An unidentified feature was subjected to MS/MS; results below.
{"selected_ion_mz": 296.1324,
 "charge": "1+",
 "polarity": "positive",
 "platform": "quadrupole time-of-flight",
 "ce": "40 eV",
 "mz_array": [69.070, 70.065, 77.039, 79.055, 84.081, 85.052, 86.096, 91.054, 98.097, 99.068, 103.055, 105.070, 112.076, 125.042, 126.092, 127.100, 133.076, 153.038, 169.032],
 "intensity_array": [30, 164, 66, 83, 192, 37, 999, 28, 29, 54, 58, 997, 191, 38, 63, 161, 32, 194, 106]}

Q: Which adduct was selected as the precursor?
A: [M+H]+
Q: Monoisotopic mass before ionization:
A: 295.1242
Q: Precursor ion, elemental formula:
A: C15H22NO3S+
Q: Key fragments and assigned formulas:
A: 153.038 C8H9OS+, 112.076 C6H10NO+, 105.070 C8H9+, 86.096 C5H12N+, 84.081 C5H10N+
Q: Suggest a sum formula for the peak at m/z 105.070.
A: C8H9+
Q: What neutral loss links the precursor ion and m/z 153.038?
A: C7H13NO2
Q: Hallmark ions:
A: 84.081 = tetrahydropyridinium (piperidine type), 77.039 = phenyl
Q: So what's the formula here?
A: C15H21NO3S
Q: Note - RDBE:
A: 6
Q: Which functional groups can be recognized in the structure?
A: amide; benzene ring; piperidine
Q: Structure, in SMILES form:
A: Cc1ccc(S(=O)(=O)CC(=O)N2CCCCC2)cc1C
